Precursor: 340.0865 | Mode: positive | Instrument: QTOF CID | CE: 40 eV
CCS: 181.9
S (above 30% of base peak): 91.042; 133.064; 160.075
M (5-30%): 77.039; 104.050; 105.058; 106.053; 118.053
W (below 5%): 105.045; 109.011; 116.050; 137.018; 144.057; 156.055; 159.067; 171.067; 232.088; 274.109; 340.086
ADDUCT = [M+H]+
FORMULA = C16H13N5O2S
GROUPS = nitrile, sulfonamide, benzene ring
SMILES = Cc1ccc(C#N)cc1S(=O)(=O)Nc1ncn(-c2ccccc2)n1
